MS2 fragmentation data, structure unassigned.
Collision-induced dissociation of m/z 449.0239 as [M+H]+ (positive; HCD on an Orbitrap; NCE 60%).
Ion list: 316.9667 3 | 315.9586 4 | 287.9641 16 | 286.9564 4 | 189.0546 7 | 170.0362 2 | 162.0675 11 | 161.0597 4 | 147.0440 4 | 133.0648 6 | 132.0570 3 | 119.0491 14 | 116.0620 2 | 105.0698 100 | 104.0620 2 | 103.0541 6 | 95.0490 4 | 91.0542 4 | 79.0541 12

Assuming [M+H]+, what neutral mass results? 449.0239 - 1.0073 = 448.0166 Da.
The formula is C20H17IO4 (-1.2 ppm, RDBE 12).
Fragment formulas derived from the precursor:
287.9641 C10H9IO2+, loss of C10H9O2
189.0546 C11H9O3+, loss of C9H9IO
162.0675 C10H10O2+, loss of C10H8IO2
161.0597 C10H9O2+, loss of C10H9IO2
133.0648 C9H9O+, loss of C11H9IO3
119.0491 C8H7O+, loss of C12H11IO3
105.0698 C8H9+, loss of C12H9IO4
103.0541 C8H7+, loss of C12H11IO4
79.0541 C6H7+, loss of C14H11IO4
Conclusion: 8-iodo-3,4-dimethyl-7-[2-(4-methylphenyl)-2-oxoethoxy]-2H-chromen-2-one, C20H17IO4, Cc1ccc(C(=O)COc2ccc3c(C)c(C)c(=O)oc3c2I)cc1.
